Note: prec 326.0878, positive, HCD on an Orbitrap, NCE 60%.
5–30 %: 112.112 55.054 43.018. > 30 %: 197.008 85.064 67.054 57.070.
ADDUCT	[M+H]+
NEUTRAL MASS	325.0805
FORMULA	C12H15ClF3N3O2
DIAGNOSTIC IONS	57.070 = butyl cation
NAME	2-[4-chloro-5-methyl-3-(trifluoromethyl)-1H-pyrazol-1-yl]-N-(tetrahydro-2-furanylmethyl)acetamide
SMILES	Cc1c(Cl)c(C(F)(F)F)nn1CC(=O)NCC1CCCO1
